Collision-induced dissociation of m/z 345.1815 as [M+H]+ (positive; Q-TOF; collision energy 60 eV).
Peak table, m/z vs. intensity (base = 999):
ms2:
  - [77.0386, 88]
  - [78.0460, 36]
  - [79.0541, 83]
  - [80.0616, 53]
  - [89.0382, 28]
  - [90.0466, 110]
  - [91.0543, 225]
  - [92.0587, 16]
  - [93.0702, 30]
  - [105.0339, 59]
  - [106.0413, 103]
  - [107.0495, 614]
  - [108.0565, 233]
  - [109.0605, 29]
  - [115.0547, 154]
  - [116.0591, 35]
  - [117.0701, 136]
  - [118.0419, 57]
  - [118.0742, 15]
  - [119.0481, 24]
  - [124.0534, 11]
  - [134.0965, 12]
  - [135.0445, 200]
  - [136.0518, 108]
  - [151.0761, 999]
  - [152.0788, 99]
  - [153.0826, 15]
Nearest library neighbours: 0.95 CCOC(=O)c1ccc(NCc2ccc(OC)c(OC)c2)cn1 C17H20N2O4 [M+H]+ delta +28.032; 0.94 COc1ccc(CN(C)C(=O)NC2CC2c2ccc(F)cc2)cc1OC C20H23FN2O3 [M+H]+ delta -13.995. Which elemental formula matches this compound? C19H24N2O4. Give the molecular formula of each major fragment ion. 151.0761 C9H11O2+, 107.0495 C7H7O+, 91.0543 C7H7+. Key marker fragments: 107.0495 = hydroxybenzyl; 91.0543 = benzyl/tropylium; 77.0386 = phenyl. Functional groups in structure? alcohol, methoxy, urea, benzene ring. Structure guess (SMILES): COc1ccc(CNC(=O)NC(C)(CO)c2ccccc2)cc1OC. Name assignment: 3-[(3,4-dimethoxyphenyl)methyl]-1-(1-hydroxy-2-phenylpropan-2-yl)urea.
